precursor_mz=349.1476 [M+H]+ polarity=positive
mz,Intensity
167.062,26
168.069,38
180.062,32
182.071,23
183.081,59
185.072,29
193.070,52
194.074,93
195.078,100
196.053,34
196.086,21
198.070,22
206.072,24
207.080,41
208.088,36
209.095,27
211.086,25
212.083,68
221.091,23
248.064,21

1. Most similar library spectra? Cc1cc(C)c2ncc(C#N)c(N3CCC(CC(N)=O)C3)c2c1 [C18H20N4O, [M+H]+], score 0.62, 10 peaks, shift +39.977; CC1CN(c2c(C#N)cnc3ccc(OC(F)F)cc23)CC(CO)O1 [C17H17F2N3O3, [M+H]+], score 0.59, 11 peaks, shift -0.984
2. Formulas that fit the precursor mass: C16H25FO5S (-1.0 ppm), C17H18F2N4O2 (+1.6 ppm), C14H22ClF5N2 (+3.3 ppm), C17H21FN4OS (-4.8 ppm), C12H24F3N2O4P (-6.5 ppm); 74 CHNOPSFCl formulas within 10 ppm
3. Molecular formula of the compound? C17H18F2N4O2
4. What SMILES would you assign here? FC(F)Oc1ccc2ncc(C#N)c(N3CCN(CCO)CC3)c2c1
5. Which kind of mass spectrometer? Bruker timsTOF Pro 2
6. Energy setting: 60 eV
7. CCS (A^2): 181.7
